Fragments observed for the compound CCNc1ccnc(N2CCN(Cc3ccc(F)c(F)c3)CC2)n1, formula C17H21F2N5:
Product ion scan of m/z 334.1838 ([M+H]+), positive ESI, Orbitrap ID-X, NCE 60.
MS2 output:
INTENSE [above 30% of base peak]: m/z 127.035 [C7H5F2+]	165.113 [C8H13N4+]
MODERATE [5-30%]: m/z 69.045	95.060 [C5H7N2+]	137.082 [C6H9N4+]	139.098 [C6H11N4+]	151.098 [C7H11N4+]	163.098 [C8H11N4+]	191.129 [C10H15N4+]
FAINT [below 5%]: m/z 94.040 [C4H4N3+]	97.076 [C5H9N2+]	122.071 [C6H8N3+]	123.091	150.090 [C7H10N4+]
